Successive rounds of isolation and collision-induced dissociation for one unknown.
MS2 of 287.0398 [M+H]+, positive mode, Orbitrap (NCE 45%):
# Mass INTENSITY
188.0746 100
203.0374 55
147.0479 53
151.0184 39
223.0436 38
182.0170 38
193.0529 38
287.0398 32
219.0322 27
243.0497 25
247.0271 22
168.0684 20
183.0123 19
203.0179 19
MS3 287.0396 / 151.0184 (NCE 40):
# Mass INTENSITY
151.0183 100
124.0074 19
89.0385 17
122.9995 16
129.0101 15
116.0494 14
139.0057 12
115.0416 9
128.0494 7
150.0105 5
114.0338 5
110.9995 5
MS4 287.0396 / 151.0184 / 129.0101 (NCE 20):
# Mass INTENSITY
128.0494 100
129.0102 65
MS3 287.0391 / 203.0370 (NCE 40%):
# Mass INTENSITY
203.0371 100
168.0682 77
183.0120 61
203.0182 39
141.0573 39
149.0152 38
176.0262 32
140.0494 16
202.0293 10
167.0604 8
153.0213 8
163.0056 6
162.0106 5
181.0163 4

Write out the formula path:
C12H10ClF2N2O2+, minus CH2F2O2 gives C11H8ClN2+
- What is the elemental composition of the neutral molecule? C12H9ClF2N2O2
- Structure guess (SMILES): Cc1nn(-c2ccccc2Cl)c(C(F)F)c1C(=O)O
